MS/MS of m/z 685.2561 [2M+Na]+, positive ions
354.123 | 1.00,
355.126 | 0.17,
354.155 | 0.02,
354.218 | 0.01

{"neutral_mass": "331.1332", "formula": "C17H18FN3O3", "precursor_ion": "C34H36F2N6NaO6+", "instrument": "Bruker timsTOF Pro 2", "collision_energy": "60 eV", "ccs": "255.0"}
